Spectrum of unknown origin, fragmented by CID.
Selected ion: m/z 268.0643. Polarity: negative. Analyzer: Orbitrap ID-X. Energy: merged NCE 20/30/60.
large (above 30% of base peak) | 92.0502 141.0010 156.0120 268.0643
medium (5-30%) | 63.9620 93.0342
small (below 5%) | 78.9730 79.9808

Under [M-H]-, neutral M equals 268.0643 + 1.0073 = 269.0716 Da.
With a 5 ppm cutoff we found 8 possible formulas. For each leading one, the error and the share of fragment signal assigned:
C7H16ClN5O2S +0.9 ppm, 100%
C13H8FN5O +1.1 ppm, 49%
C12H15NO4S -2.2 ppm, 100%
C10H9F2N5O2 -3.2 ppm, 49%
Result: C12H15NO4S (-2.2 ppm, RDBE 6). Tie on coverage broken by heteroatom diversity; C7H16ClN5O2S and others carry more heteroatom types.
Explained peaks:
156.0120 C6H6NO2S-, loss of C6H8O2
141.0010 C6H5O2S-, loss of C6H9NO2
93.0342 C6H5O-, loss of C6H9NO3S
92.0502 C6H6N-, loss of C6H8O4S
79.9808 H2NO2S-, loss of C12H12O2
78.9730 HNO2S-, loss of C12H13O2
63.9620 O2S-, loss of C12H14NO2
Possible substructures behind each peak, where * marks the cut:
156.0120 *NS(=O)(=O)c1ccccc1
141.0010 *S(=O)(=O)c1ccccc1
93.0342 *C(=O)C1(*)CCCC1
79.9808 *NS(*)(=O)=O
The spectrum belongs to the C12H15NO4S compound S(=O)(=O)(NC1(C(=O)O)CCCC1)c1ccccc1.
